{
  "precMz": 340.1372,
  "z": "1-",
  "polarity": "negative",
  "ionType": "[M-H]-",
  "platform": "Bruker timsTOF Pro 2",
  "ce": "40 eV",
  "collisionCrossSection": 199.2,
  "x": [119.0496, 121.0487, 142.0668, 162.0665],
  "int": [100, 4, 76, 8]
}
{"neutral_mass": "341.1439", "candidate_formulas": "C17H21F2NO4 (+1.8 ppm), C10H24N5O6P (-5.7 ppm), C18H22F3NS (+5.8 ppm), C13H17F2N7O2 (+9.7 ppm); 48 CHNOPSFCl formulas within 10 ppm", "formula": "C17H21F2NO4", "fragments": "142.0668 C10H8N-, 121.0487 C5H7F2O-, 119.0496 C8H7O-", "smiles": "CC(NC(=O)C1CCC(F)(F)CC1)c1ccc(OCC(=O)O)cc1"}
